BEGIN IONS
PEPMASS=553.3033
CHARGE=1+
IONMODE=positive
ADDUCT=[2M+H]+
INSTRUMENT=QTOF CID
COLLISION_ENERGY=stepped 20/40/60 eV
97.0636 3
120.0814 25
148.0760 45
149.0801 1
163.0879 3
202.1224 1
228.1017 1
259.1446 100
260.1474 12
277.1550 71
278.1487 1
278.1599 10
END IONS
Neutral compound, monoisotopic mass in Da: 276.1474
State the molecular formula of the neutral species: C15H20N2O3
Putative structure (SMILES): N(Cc1ccc(C(=O)NC)cc1)C(=O)C1CC(C)(O)C1
What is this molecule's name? 4-{[(3-hydroxy-3-methylcyclobutyl)formamido]methyl}-N-methylbenzamide
